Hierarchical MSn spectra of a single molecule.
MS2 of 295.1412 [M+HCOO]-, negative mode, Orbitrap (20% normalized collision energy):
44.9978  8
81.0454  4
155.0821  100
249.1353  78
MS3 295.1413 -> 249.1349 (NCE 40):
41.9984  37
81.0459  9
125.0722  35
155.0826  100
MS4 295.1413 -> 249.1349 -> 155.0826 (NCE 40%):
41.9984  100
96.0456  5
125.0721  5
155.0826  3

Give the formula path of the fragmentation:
C13H19N4O4- -(CH2O2)-> C12H17N4O2- -(C5H6N2)-> C7H11N2O2-
Q: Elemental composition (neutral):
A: C12H18N4O2
Q: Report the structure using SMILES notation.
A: Cc1[nH]cnc1CNC(=O)C12CNCC1COC2
Q: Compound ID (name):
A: rac-(3aR,6aR)-N-[(5-methyl-1H-imidazol-4-yl)methyl]-hexahydro-1H-furo[3,4-c]pyrrole-3a-carboxamide
